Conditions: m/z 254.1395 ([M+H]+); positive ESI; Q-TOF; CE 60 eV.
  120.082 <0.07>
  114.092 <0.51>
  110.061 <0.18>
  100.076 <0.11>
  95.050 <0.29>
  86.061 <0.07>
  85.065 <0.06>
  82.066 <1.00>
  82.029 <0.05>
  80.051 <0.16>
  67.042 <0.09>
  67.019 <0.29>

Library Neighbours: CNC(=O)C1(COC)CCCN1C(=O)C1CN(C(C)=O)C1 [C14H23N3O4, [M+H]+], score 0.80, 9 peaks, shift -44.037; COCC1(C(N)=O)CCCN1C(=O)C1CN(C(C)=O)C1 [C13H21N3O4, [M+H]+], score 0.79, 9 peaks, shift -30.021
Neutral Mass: 253.1314
Formula: C13H19NO4
Fragments: 114.092 C6H12NO+, 95.050 C6H7O+, 82.066 C5H8N+
Name: 1-(2-cyclobutylideneacetyl)-2-(methoxymethyl)pyrrolidine-2-carboxylic acid
Smiles: C(=O)(C=C1CCC1)N1CCCC1(COC)C(=O)O
